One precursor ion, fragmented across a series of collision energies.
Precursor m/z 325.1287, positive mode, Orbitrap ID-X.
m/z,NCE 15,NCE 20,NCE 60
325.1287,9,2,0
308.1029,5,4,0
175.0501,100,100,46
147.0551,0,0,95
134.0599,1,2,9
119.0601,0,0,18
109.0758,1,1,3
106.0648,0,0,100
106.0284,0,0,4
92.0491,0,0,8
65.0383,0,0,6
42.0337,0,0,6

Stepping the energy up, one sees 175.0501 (C9H7N2O2+) lose its lead to 106.0648 (C7H8N+).
{"adduct": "[M+H]+", "fragments": "175.0501 C9H7N2O2+, 147.0551 C8H7N2O+, 119.0601 C7H7N2+, 106.0648 C7H8N+", "formula": "C17H16N4O3", "smiles": "Cn1cc(C(=O)NCc2ccc(C(N)=O)cc2)c(-c2ccoc2)n1", "name": "N-[(4-carbamoylphenyl)methyl]-3-(furan-3-yl)-1-methyl-1H-pyrazole-4-carboxamide"}
